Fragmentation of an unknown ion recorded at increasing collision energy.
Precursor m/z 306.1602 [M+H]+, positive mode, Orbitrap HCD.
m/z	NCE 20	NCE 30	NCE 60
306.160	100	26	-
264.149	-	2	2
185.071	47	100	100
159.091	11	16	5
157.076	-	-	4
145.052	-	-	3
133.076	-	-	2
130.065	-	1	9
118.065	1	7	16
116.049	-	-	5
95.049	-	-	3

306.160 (C19H20N3O+) dominates at low energy and 185.071 (C11H9N2O+) at high energy.
1. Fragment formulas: 185.071 C11H9N2O+; 159.091 C10H11N2+; 118.065 C8H8N+
2. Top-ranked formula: C19H19N3O
3. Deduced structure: c1ccc(-n2ncc(C(=O)Nc3ccccc3CC)c2C)cc1
